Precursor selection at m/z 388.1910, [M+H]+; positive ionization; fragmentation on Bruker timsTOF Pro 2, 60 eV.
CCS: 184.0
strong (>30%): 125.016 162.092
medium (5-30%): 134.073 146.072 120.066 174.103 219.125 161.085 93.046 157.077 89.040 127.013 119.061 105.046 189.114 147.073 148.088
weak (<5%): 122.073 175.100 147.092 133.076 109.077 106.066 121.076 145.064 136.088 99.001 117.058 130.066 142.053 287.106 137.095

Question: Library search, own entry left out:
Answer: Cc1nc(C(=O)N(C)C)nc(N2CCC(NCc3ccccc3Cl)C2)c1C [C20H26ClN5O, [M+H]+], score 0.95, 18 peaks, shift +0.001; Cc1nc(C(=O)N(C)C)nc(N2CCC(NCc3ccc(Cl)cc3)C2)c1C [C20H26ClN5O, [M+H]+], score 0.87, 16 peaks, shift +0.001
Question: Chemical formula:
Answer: C20H26ClN5O
Question: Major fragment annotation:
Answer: 174.103 C10H12N3+; 157.077 C10H9N2+; 125.016 C7H6Cl+
Question: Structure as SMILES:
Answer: Cc1nc(C(=O)N(C)C)nc(N2CCC(NCc3cccc(Cl)c3)C2)c1C
Question: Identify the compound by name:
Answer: 4-[(3R)-3-{[(3-chlorophenyl)methyl]amino}pyrrolidin-1-yl]-N,N,5,6-tetramethylpyrimidine-2-carboxamide
